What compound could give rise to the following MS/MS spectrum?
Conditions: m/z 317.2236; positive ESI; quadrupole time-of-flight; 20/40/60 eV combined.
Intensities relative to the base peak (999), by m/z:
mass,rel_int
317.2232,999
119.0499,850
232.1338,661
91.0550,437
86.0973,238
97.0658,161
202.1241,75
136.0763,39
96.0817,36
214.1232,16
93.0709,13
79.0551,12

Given [M+H]+, one obtains M = 317.2236 - 1.0073 = 316.2163 Da.
Within 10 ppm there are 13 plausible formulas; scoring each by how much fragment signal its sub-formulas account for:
C12H28N8S +1.8 ppm, 58%
C19H28N2O2 +3.9 ppm, 100%
C9H26F2N8O2 +5.2 ppm, 40%
C14H29ClN6 +6.6 ppm, 76%
C12H25FN8O +8.8 ppm, 67%
Note: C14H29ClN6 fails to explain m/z 97.0658, but C19H28N2O2 accounts for it as C6H9O+.
Formula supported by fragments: C19H28N2O2, +3.9 ppm, RDBE 7.
Fragment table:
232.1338 C14H18NO2+, loss of piperidine (C5H11N)
202.1241 C13H16NO+, loss of C6H13NO
136.0763 C8H10NO+, loss of C11H19NO
119.0499 C8H7O+, loss of C11H22N2O
97.0658 C6H9O+, loss of C13H20N2O
96.0817 C6H10N+, loss of C13H19NO2
91.0550 C7H7+, loss of C12H22N2O2
86.0973 C5H12N+, loss of C14H17NO2
Substructures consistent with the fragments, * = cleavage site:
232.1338 *C1(CNC(=O)c2cccc(C)c2)CCOCC1
136.0763 *NC(=O)c1cccc(C)c1
119.0499 *C(=O)c1cccc(C)c1
97.0658 *CC1(*)CCOCC1
Here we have 3-methyl-N-{[4-(piperidin-1-yl)oxan-4-yl]methyl}benzamide, C19H28N2O2, whose SMILES is Cc1cccc(C(=O)NCC2(N3CCCCC3)CCOCC2)c1.
